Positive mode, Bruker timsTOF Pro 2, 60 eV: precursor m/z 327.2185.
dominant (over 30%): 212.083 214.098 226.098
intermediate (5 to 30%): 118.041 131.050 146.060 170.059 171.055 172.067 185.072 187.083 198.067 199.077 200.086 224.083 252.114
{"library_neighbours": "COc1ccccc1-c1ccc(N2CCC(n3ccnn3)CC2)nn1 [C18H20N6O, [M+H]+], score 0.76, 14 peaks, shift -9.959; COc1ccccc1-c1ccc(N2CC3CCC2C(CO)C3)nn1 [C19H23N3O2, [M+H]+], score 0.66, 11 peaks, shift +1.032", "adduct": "[M+H]+", "candidate_formulas": "C19H26N4O (+1.7 ppm), C9H27FN10S (-3.9 ppm), C13H31ClN4O3 (+8.4 ppm); 21 CHNOPSFCl formulas within 10 ppm", "formula": "C19H26N4O", "precursor_ion": "C19H27N4O+", "rdbe": "9", "groups": "methoxy, tertiary amine, benzene ring", "smiles": "COc1ccccc1-c1ccc(N2CCCN(C(C)C)CC2)nn1"}
